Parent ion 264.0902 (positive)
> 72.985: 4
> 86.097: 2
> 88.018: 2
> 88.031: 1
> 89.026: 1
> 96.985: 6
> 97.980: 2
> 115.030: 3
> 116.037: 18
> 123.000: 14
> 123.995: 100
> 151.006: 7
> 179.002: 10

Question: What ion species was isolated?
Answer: [M+H]+
Question: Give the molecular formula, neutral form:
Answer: C13H14ClN3O
Question: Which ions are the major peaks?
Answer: 179.002 C8H4ClN2O+, 151.006 C7H4ClN2+, 116.037 C7H4N2+
Question: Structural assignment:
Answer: CCC1(NC(=O)c2n[nH]c3ccc(Cl)cc23)CC1
Question: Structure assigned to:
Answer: 5-chloro-N-(1-ethylcyclopropyl)-1H-indazole-3-carboxamide
Question: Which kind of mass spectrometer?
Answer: Bruker timsTOF Pro 2
Question: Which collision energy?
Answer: 60 eV
Question: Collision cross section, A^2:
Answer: 160.1
